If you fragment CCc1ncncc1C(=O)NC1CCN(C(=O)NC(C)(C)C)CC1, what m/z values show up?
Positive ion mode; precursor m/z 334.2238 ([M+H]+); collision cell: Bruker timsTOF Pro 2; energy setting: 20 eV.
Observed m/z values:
{"mz": [235.1559, 261.1350, 278.1613, 135.0564, 84.0809, 334.2233],
 "intensity": [1000, 495, 280, 56, 55, 21]}
